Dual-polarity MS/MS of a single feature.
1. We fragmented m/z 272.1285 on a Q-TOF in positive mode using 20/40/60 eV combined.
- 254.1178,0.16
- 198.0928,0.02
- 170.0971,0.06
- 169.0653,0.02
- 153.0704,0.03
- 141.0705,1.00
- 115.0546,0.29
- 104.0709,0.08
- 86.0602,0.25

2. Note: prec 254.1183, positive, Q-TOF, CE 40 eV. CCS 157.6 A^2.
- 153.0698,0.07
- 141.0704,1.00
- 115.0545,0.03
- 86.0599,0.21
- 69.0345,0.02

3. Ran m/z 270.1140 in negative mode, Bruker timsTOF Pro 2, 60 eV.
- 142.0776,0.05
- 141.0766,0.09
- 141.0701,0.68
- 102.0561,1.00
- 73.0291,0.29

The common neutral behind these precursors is 271.1212 from 272.1285 as [M+H]+; 271.1216 from 254.1183 as [M+H-H2O]+; 271.1213 from 270.1140 as [M-H]-.
1. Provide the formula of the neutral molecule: C16H17NO3
2. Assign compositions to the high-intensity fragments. from the [M+H]+ precursor, 254.1178 C16H16NO2+; 170.0971 C12H12N+; 141.0705 C11H9+; 104.0709 C4H10NO2+; 86.0602 C4H8NO+
3. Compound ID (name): 2-methyl-3-[2-(naphthalen-1-yl)acetamido]propanoic acid
4. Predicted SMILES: CC(CNC(=O)Cc1cccc2ccccc12)C(=O)O
